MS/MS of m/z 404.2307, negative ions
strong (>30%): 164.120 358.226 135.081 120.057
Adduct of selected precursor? [M+HCOO]-. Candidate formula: C19H29N5O2. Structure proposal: CCN(CC)c1ccc(NC(=O)NC2CCN(C(=O)C3CC3)CC2)cn1. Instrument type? Bruker timsTOF Pro 2. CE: stepped 20/40/60 eV. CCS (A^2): 214.1.
